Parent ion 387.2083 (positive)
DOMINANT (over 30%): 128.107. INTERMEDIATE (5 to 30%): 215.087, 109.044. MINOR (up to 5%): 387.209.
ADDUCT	[M+H]+
FORMULA	C22H27FN2O3
SMILES	CC(C)(C(=O)NCc1ccc(OCc2cccc(F)c2)cc1)N1CCOCC1
INSTRUMENT	Orbitrap ID-X
COLLISION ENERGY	NCE 30%
